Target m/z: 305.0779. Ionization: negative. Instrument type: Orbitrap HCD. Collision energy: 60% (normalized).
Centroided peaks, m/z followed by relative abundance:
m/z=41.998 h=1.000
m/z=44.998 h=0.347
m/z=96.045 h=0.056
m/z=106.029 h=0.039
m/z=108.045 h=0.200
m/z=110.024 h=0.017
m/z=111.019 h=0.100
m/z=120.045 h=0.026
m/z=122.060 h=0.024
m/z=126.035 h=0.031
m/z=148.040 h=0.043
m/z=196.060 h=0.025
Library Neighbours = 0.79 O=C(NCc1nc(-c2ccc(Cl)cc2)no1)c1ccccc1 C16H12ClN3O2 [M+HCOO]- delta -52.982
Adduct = [M+HCOO]-
Formula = C10H13FN2O5
Fragments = 111.019 C4H3N2O2-, 41.998 CNO-
Class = Nucleosides, nucleotides, and analogues > Pyrimidine nucleosides > Pyrimidine 2-deoxyribonucleosides
Smiles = CC1(F)C(O)C(CO)OC1n1ccc(=O)[nH]c1=O
